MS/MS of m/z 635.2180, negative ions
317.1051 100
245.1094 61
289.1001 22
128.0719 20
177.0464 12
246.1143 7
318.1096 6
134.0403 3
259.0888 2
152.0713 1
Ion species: [2M-H]-. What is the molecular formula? C15H15FN4O3. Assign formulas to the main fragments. 317.1051 C15H14FN4O3-, 128.0719 C6H10NO2-. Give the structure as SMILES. CC1(C(=O)O)CCN(C(=O)c2cn(-c3ccc(F)cc3)nn2)C1. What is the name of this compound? 1-[1-(4-fluorophenyl)-1H-1,2,3-triazole-4-carbonyl]-3-methylpyrrolidine-3-carboxylic acid. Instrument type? Bruker timsTOF Pro 2. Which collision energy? 40 eV. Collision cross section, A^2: 236.3.
